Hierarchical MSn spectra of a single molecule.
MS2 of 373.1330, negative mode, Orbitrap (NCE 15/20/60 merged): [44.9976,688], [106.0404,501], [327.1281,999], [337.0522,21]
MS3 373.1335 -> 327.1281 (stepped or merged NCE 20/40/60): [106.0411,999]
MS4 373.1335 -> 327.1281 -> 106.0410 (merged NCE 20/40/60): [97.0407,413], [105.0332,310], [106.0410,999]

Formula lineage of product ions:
C18H21N4O3S- -(CH2O2)-> C17H19N4OS- -(C12H15NOS)-> C5H4N3-
1. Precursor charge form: [M+HCOO]-
2. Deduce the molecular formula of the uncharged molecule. C17H20N4OS
3. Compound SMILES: O=C(NCCn1ccn2nccc12)C1(c2cccs2)CCCC1
